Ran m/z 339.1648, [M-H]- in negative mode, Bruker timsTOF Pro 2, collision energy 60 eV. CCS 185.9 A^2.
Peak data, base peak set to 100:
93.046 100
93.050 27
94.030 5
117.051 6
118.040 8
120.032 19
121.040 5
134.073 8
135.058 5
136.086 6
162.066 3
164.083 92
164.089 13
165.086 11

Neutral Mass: 340.1711
Precursor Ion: C16H21F2N4O2-
Fragments: 164.083 C8H10N3O-, 93.050 C4H7F2-, 93.046 C5H5N2-
Formula: C16H22F2N4O2
Groups: amide; urea; pyridine
Smiles: CN(C)C(=O)c1ccnc(NC(=O)NCCC2CCC(F)(F)C2)c1
